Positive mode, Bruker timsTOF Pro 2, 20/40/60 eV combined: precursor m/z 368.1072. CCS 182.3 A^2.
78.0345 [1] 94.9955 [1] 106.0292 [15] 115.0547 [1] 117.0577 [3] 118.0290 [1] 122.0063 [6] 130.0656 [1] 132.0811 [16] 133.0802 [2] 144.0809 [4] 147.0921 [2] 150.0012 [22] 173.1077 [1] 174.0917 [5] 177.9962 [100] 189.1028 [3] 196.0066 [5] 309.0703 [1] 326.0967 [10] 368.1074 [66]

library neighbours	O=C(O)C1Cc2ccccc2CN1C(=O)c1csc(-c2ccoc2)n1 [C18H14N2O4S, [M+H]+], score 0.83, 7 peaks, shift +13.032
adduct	[M+H]+
formula	C19H17N3O3S
fragments	326.0967 C17H16N3O2S+; 177.9962 C8H4NO2S+; 150.0012 C7H4NOS+; 132.0811 C9H10N+; 122.0063 C6H4NS+
groups	amide; benzene ring; furan; thiazole
smiles	c12c(cccc1NC(C)=O)CN(C(=O)c1csc(-c3ccoc3)n1)CC2
